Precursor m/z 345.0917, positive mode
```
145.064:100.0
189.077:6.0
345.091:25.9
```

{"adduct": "[M+H]+", "formula": "C17H14ClFN4O", "fragments": "189.077 C9H9N4O+", "rdbe": "12", "groups": "amide, benzene ring, aryl fluoride, aryl chloride", "smiles": "O=C(NCCc1c(F)cccc1Cl)c1ccc(-n2cnnc2)cc1", "instrument": "Bruker timsTOF Pro 2", "collision_energy": "40 eV", "ccs": "190.2"}
